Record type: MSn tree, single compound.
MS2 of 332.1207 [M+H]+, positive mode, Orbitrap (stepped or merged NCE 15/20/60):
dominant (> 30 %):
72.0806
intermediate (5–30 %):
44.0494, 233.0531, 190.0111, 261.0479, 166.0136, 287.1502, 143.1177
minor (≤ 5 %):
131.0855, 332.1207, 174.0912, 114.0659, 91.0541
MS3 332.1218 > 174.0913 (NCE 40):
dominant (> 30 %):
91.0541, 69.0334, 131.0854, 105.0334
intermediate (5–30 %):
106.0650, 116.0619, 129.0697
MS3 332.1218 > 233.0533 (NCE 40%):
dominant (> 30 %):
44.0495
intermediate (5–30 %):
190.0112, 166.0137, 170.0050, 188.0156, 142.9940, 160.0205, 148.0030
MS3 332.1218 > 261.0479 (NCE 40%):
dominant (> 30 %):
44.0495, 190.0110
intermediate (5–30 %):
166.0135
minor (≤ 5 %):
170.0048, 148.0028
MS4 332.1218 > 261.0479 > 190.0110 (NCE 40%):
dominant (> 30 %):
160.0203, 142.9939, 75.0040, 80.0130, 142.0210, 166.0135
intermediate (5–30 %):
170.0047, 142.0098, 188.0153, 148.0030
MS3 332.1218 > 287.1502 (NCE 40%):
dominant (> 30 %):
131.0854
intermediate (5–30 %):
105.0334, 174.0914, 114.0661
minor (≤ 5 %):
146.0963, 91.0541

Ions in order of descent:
C14H17F3N3O3+ -(C5H9NO)-> C9H8F3N2O2+
C14H17F3N3O3+ -(C4H9N)-> C10H8F3N2O3+ -(C3H5NO)-> C7H3F3NO2+
Proposed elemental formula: C14H16F3N3O3. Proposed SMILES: C(=O)(NC(C)C(=O)N1CCCC1)c1c[nH]c(=O)c(C(F)(F)F)c1.
